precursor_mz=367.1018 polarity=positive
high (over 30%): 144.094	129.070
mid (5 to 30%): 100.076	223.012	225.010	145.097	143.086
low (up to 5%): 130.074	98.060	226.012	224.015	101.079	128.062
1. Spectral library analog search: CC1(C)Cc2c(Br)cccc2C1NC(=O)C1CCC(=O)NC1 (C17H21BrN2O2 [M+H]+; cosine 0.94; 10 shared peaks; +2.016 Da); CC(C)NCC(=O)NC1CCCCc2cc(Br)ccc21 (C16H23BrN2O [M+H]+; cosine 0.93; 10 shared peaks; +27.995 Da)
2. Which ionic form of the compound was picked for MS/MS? [M+H]+
3. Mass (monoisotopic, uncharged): 366.0943
4. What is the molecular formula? C17H23BrN2O2
5. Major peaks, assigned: 223.012 C11H12Br+; 144.094 C11H12+; 143.086 C11H11+; 129.070 C10H9+; 100.076 C5H10NO+
6. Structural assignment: NC1(C(=O)NC2CCCCc3cc(Br)ccc32)CCOCC1
7. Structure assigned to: 4-amino-N-{2-bromo-6,7,8,9-tetrahydro-5H-benzo[7]annulen-5-yl}oxane-4-carboxamide
8. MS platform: Bruker timsTOF Pro 2
9. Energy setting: 40 eV
10. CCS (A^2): 181.7
